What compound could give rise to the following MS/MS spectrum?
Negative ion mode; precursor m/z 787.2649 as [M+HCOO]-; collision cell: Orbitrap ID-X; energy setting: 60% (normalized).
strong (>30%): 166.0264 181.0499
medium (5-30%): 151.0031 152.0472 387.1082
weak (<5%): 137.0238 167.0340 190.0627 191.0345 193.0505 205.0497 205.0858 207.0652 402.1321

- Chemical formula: C34H46O18
- 2D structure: O(C)c1cc(C2OCC3C(c4cc(OC)c(OC5OC(CO)C(O)C(O)C5O)c(OC)c4)OCC23)cc(OC)c1OC1OC(CO)C(O)C(O)C1O
- Annotated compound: Liriodendrin
- Has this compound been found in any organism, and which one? Eleutherococcus senticosus, Viscum album, among others
